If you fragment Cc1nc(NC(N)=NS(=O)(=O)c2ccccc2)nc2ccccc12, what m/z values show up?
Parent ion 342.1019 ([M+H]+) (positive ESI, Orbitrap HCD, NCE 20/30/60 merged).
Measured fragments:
weak (<5%) | 185.0820 [C10H9N4+]; 184.0743 [C10H8N4+]; 161.0707
medium (5-30%) | 160.0866 [C9H10N3+]; 77.0383 [C6H5+]; 53.0383
strong (>30%) | 342.1013 [C16H16N5O2S+]; 325.0752 [C16H13N4O2S+]; 141.0001 [C6H5O2S+]; 105.0443; 95.0487
